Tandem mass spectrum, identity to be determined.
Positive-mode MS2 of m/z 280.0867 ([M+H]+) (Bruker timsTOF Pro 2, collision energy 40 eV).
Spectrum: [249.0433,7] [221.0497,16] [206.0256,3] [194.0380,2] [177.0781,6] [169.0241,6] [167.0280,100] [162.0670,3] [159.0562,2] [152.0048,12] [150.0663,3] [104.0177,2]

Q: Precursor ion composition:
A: C11H14N5O2S+
Q: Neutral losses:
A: CH5N (methylamine) to 249.0433
Q: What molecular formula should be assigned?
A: C11H13N5O2S
Q: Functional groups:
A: amide; methoxy; thioether; pyridine
Q: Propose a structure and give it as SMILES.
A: CNC(=O)CSc1nncn1-c1ccc(OC)nc1
